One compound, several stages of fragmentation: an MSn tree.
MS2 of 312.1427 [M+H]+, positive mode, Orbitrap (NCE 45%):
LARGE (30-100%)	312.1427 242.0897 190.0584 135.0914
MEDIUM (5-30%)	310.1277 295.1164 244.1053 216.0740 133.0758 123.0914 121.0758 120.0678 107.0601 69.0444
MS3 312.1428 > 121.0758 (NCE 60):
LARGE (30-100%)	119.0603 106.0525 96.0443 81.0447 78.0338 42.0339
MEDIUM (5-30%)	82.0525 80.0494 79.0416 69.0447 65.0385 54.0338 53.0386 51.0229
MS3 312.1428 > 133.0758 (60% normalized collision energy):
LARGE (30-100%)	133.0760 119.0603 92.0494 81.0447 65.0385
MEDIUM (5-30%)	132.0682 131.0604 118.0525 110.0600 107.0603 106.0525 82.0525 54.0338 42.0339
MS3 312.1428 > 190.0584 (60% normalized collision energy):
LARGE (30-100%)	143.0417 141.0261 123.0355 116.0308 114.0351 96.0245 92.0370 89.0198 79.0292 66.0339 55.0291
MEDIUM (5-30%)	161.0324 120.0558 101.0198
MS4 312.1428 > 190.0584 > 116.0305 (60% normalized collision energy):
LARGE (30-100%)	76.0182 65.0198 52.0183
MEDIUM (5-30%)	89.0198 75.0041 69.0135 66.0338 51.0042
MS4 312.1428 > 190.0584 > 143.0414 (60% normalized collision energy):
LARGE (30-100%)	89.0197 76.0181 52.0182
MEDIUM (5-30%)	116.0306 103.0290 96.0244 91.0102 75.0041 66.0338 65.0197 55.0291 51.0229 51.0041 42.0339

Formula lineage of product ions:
C14H17F3N5+ -(C7H8F3N3)-> C7H9N2+
C14H17F3N5+ -(C6H8F3N3)-> C8H9N2+
C14H17F3N5+ -(C7H10N2)-> C7H7F3N3+ -(CH2FN)-> C6H5F2N2+
formula: C14H16F3N5
smiles: c1c(C)nc(N2CCC(c3ncc[nH]3)CC2)nc1C(F)(F)F
